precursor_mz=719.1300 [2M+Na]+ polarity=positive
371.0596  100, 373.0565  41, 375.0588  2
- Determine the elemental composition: C17H17ClN2O2S
- Instrument: Bruker timsTOF Pro 2
- CE: 60 eV
- CCS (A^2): 247.9
